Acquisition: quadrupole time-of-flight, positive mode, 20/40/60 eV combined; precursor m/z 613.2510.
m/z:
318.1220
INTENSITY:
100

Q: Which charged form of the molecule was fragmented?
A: [2M+Na]+
Q: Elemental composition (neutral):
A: C17H17N3O2
Q: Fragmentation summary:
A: 318.1220 C17H17N3NaO2+
